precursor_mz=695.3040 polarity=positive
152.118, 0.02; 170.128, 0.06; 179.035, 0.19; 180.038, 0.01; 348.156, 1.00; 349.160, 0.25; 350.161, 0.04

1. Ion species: [2M+H]+
2. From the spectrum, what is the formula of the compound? C17H21N3O5
3. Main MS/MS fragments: 348.156 C17H22N3O5+; 170.128 C8H16N3O+
4. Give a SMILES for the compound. O=C(O)COc1ccc(C(=O)N2CCCC(N3CCNC3=O)C2)cc1
5. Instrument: Bruker timsTOF Pro 2
6. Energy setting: 40 eV
7. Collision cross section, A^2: 251.0
